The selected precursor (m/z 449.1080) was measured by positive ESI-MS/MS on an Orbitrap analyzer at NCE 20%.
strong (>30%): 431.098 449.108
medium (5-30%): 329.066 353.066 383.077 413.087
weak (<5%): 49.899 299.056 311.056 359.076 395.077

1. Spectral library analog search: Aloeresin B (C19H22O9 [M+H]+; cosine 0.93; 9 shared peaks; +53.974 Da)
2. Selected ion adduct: [M+H]+
3. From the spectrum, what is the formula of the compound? C21H20O11
4. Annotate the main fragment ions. 431.098 C21H19O10+; 413.087 C21H17O9+; 383.077 C20H15O8+; 353.066 C19H13O7+; 329.066 C17H13O7+
5. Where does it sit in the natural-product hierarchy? Shikimates and Phenylpropanoids; Flavonoids; Flavones
6. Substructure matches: phenol; alcohol; benzene ring
7. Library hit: Orientin
8. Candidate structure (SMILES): O=c1cc(-c2ccc(O)c(O)c2)oc2c(C3OC(CO)C(O)C(O)C3O)c(O)cc(O)c12
9. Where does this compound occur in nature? Passiflora incarnata, Vitex polygama, Trollius chinensis, Retama sphaerocarpa, among others
